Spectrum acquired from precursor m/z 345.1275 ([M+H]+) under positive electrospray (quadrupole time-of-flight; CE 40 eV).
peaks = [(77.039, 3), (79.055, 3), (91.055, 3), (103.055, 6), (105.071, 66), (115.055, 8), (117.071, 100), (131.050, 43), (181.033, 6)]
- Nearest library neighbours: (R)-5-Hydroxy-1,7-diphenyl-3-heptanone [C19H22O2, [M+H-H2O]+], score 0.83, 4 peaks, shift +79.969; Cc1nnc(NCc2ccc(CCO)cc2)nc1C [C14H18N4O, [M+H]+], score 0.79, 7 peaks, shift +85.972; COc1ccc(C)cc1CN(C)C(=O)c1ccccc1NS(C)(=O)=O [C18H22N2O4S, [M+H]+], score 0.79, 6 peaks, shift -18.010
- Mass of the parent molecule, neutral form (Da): 344.1195
- Candidate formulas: C13H23F2O6P (+0.6 ppm), C18H20N2O3S (+2.2 ppm), C15H21F5OS (-9.0 ppm); 81 CHNOPSFCl formulas within 10 ppm
- Formula: C18H20N2O3S
- Any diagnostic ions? 91.055 = benzyl/tropylium, 77.039 = phenyl
- Putative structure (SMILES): NCc1ccc(CC(=O)NC2CS(=O)(=O)Cc3ccccc32)cc1
